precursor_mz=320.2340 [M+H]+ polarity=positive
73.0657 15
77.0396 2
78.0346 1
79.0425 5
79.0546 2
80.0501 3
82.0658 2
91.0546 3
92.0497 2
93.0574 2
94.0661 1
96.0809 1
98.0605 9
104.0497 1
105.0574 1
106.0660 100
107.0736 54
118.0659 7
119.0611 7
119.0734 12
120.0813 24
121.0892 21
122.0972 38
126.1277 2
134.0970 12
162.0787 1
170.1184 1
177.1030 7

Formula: C18H29N3O2
Smiles: CC1(C)CN(C(=O)NCC(C)(C)c2ccncc2)CC(C)(C)O1
Instrument: Bruker timsTOF Pro 2
Collision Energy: 60 eV
Ccs: 182.2
